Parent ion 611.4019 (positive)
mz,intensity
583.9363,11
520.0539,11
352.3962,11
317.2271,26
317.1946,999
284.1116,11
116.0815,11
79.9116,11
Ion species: [2M+Na]+
Which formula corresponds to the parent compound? C15H26N4O2
For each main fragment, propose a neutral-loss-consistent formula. 317.1946 C15H26N4NaO2+
What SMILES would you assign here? COc1c(C(=O)N2CCN(C(C)(C)C)CC2)c(C)nn1C
MS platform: Bruker timsTOF Pro 2
Energy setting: stepped 20/40/60 eV
